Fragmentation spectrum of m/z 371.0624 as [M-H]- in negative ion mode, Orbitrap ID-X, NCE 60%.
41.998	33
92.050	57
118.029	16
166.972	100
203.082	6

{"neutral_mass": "372.0699", "candidate_formulas": "C10H13FN10OS2 (-0.7 ppm), C19H17ClN2O2S (-0.7 ppm), C13H16ClF3N2O5 (-0.8 ppm), C11H12F4N4O6 (+1.0 ppm), C15H15F2N2O5P (+2.7 ppm); 82 CHNOPSFCl formulas within 5 ppm", "formula": "C19H17ClN2O2S", "fragments": "203.082 C11H11N2O2-, 118.029 C7H4NO-, 92.050 C6H6N-, 41.998 CNO-", "smiles": "CC(C)NC(=O)c1cccc(NC(=O)c2sc3ccccc3c2Cl)c1"}
